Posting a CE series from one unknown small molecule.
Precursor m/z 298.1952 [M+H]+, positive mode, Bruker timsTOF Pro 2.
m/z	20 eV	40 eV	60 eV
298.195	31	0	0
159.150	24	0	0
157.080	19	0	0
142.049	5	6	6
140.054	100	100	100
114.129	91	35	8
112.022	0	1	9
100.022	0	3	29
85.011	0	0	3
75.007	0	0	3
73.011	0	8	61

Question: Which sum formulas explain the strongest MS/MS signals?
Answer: 159.150 C8H19N2O+; 157.080 C7H13N2S+; 140.054 C7H10NS+; 114.129 C7H16N+; 100.022 C4H6NS+
Question: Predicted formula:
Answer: C15H27N3OS
Question: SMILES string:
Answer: CNC(CC(C)(C)C)C(=O)NC(C)(C)c1ncc(C)s1
